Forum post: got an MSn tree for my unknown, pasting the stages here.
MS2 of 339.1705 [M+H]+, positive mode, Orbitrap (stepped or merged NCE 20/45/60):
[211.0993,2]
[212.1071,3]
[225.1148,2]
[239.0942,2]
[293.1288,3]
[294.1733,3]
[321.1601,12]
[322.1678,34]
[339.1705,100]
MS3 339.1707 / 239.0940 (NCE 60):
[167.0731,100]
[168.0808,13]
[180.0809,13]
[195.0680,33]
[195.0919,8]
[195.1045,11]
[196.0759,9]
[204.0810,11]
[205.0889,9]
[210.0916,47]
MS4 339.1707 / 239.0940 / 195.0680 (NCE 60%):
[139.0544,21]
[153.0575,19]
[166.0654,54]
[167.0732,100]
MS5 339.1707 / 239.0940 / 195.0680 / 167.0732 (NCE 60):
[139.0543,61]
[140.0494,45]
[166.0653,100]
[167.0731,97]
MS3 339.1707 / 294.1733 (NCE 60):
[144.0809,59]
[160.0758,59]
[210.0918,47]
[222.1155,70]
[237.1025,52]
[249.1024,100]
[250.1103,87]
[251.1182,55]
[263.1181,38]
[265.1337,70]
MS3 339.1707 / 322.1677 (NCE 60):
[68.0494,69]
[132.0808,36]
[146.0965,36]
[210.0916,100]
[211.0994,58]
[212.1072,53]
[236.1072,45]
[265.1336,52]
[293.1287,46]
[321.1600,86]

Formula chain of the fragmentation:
C20H23N2O3+, minus C5H10NO gives C15H13NO2+, minus C2H4O gives C13H9NO+, minus CO gives C12H9N+
C20H23N2O3+, minus CHO2 gives C19H22N2O+
C20H23N2O3+, minus HO gives C20H22N2O2+
Formula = C20H22N2O3
Smiles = COc1ccc2c(c1)N1C(=O)CC34C=CC[N+]5([O-])CCC2C(CC3)C145
